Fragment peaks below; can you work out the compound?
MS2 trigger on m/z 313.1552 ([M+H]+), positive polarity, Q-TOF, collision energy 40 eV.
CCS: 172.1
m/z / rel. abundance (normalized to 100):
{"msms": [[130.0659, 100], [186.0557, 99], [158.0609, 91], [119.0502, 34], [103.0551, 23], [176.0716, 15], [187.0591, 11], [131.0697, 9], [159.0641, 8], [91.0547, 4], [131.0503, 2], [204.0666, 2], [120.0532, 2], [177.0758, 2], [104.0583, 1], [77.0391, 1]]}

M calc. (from [M+H]+): 313.1552 - 1.0073 = 312.1479 Da
10 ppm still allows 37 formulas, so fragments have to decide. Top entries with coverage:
C11H20N8OS -0.5 ppm, 93%
C18H20N2O3 +1.7 ppm, 93%
C8H18F2N8O3 +3.0 ppm, 81%
Equal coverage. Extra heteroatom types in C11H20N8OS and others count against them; C18H20N2O3 stands (+1.7 ppm, RDBE 10).
Can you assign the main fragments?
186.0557 C11H8NO2+, loss of C7H13NO
176.0716 C10H10NO2+, loss of C8H11NO
158.0609 C10H8NO+, loss of C8H13NO2
130.0659 C9H8N+, loss of C9H13NO3
119.0502 C8H7O+, loss of C10H14N2O2
Structural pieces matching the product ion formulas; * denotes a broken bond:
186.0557 *C(=O)c1ncoc1-c1ccc(C)cc1
158.0609 *c1ncoc1-c1ccc(C)cc1
The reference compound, Cc1ccc(-c2ocnc2C(=O)N2CCC3(CCOC3)C2)cc1, has the formula C18H20N2O3.
